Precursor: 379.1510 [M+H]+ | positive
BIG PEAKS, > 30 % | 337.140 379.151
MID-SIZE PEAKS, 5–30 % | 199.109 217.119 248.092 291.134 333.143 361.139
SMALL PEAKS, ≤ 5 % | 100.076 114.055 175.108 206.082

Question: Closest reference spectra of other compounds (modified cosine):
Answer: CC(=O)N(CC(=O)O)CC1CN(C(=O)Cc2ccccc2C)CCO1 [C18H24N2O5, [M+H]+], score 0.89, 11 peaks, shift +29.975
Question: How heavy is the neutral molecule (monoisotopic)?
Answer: 378.1427
Question: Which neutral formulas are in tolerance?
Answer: C18H22N2O7 (+2.7 ppm), C14H26F3O6P (+4.8 ppm), C11H23ClN10OS (-7.5 ppm), C14H24ClFN6OS (+8.6 ppm); 124 CHNOPSFCl formulas within 10 ppm
Question: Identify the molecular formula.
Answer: C18H22N2O7
Question: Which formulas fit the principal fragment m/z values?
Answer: 361.139 C18H21N2O6+; 337.140 C16H21N2O6+; 291.134 C15H19N2O4+; 217.119 C9H17N2O4+; 199.109 C9H15N2O3+
Question: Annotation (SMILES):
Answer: O1COc2cc(CC(=O)N3CCOC(CN(CC(=O)O)C(C)=O)C3)ccc21
Question: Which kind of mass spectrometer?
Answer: Bruker timsTOF Pro 2
Question: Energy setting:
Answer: 20 eV
Question: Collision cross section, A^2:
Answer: 185.4
